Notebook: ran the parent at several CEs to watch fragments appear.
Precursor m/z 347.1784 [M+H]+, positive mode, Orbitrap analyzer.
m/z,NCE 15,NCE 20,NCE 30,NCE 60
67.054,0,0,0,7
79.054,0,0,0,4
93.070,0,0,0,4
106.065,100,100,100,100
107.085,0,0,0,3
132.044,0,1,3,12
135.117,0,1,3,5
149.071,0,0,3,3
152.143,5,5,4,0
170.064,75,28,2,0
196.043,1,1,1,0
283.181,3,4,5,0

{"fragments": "170.064 C8H12NOS+, 132.044 C8H6NO+, 106.065 C7H8N+", "formula": "C19H26N2O2S", "smiles": "C12CC(NC(=O)Nc3ccccc3C[S+](C)[O-])C(C1)C1CCCC21"}
